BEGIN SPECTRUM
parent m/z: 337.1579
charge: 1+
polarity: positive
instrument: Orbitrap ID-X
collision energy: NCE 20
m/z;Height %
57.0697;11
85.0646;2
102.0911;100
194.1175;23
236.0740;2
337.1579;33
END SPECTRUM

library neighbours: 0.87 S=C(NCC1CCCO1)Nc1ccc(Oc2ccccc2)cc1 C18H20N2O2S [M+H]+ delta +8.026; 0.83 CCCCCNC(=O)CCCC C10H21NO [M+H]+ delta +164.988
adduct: [M+H]+
formula: C17H24N2O3S
name: 2,2-dimethyl-N-{[4-(tetrahydrofuran-2-ylmethoxy)phenyl]carbamothioyl}propanamide
smiles: CC(C)(C)C(=O)NC(=S)Nc1ccc(OCC2CCCO2)cc1
